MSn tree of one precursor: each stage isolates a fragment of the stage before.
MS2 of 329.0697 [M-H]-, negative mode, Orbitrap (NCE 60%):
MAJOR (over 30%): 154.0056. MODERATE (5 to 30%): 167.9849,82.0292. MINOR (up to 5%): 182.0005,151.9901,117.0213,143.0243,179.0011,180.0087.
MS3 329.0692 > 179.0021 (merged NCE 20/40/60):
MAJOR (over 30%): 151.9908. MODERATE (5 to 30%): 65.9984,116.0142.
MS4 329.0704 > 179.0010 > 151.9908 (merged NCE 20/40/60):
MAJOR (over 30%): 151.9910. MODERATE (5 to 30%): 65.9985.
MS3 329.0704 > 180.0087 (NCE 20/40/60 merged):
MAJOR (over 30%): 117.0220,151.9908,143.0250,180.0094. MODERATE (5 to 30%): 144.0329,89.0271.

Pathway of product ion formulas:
C17H14ClN2O3- -(C9H10O2)-> C8H4ClN2O- -(CHN)-> C7H3ClNO-
What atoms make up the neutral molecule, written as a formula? C17H15ClN2O3
Structural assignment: CC(NC(=O)Cn1c(=O)oc2ccc(Cl)cc21)c1ccccc1
